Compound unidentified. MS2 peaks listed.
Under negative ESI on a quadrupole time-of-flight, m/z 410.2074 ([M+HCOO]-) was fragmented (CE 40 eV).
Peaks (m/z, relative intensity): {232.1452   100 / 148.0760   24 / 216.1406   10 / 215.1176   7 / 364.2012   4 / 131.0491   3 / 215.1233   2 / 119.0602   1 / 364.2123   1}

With [M+HCOO]- as the ion type, we get M = 410.2074 - 44.9982 = 365.2092.
The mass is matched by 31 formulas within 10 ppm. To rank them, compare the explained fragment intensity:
C17H28ClN7 -0.8 ppm, 100%
C20H26F3N3 +3.6 ppm, 100%
C18H23N9 +4.3 ppm, 100%
C15H27N9S -5.0 ppm, 100%
C22H27N3O2 -3.1 ppm, 99%
In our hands C22H27N3O2 and C18H23N9 covered the product ions equally; we went with C22H27N3O2 (-3.1 ppm, RDBE 11).
The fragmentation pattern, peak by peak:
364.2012 C22H26N3O2-, loss of formic acid from the adduct (CH2O2)
232.1452 C13H18N3O-, loss of C10H10O3
216.1406 C14H18NO-, loss of C9H10N2O3
215.1176 C13H15N2O-, loss of C10H13NO3
148.0760 C9H10NO-, loss of C14H18N2O3
131.0491 C9H7O-, loss of C14H21N3O3
Hence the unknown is Cc1cncc(CNC(=O)C2CCN(C(=O)CCc3ccccc3)CC2)c1, corresponding to C22H27N3O2.
